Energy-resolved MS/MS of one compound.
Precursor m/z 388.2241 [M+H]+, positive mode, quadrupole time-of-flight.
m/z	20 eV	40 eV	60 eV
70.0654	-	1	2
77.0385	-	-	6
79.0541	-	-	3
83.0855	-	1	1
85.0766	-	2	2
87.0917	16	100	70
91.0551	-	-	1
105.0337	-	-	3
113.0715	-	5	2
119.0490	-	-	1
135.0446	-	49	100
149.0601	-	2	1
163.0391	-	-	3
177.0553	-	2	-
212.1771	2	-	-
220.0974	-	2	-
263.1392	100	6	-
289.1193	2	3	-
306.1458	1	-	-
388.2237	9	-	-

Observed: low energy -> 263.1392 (C14H19N2O3+) base peak; high energy -> 135.0446 (C8H7O2+) base peak.
Formula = C21H29N3O4
Smiles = O1COc2ccc(CCC(=O)N3CCN(C(=O)NC4CCCCC4)CC3)cc21
